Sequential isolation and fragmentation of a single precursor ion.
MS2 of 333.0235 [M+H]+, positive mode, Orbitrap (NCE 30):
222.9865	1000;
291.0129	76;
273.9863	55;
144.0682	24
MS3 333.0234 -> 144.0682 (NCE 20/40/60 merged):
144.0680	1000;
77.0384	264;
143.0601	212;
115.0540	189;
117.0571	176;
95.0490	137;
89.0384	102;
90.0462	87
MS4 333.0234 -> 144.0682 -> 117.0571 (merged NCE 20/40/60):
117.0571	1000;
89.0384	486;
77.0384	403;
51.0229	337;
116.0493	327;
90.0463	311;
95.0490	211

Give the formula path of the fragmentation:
C15H14BrN2O2+ -(C6H6BrO2)-> C9H8N2+ -(CHN)-> C8H7N+
FORMULA	C15H13BrN2O2
SMILES	CC(=O)N1N=C(c2ccc(Br)cc2)CC1c1ccco1
